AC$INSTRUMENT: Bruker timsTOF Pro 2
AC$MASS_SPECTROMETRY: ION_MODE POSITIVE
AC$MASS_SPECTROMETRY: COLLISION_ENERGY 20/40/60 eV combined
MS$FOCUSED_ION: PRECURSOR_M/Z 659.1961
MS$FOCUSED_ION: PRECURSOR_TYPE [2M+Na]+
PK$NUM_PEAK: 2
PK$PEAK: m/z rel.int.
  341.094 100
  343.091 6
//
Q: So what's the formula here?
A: C16H18N2O3S
Q: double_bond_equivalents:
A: 9
